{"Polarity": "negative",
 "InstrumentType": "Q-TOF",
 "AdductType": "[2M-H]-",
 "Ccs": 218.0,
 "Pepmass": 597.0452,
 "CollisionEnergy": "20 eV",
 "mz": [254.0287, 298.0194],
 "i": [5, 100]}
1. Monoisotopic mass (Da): 299.0264
2. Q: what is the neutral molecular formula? C12H10FNO5S
3. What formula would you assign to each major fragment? 298.0194 C12H9FNO5S-
